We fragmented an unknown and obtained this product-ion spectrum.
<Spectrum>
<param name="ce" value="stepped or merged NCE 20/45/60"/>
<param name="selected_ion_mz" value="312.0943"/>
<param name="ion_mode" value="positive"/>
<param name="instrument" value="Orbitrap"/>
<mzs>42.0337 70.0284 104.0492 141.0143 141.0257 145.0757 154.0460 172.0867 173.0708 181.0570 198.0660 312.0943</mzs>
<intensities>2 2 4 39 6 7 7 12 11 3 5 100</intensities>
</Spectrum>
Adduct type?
[M+H]+
Empirical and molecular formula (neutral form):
C17H11F2N3O
Top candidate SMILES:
O=C(Nc1cnc(-c2ccccc2)nc1)c1ccc(F)c(F)c1
